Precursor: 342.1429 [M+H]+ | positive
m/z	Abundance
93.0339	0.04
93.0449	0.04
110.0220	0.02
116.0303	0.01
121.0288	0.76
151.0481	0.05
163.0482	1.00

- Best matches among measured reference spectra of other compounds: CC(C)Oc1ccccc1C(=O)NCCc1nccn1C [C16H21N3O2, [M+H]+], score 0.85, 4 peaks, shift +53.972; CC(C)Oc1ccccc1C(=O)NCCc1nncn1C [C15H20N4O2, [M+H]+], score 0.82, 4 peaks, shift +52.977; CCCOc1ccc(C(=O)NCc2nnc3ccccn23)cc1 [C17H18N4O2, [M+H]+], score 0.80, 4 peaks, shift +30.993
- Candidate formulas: C16H18F3N3O2 (+1.5 ppm), C15H29Cl2NOS (+2.7 ppm), C19H17F2N3O (+4.9 ppm), C13H19N5O6 (+6.1 ppm), C12H25Cl2N5O2 (-8.5 ppm); 57 CHNOPSFCl formulas within 10 ppm
- Identify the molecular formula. C16H18F3N3O2
- Which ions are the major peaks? 163.0482 C6H6F3N2+; 151.0481 C5H6F3N2+; 121.0288 C7H5O2+
- What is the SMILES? CC(C)Oc1ccc(C(=O)NCc2cnn(CC(F)(F)F)c2)cc1
- MS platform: Bruker timsTOF Pro 2
- Which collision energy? 40 eV
- CCS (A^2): 185.2
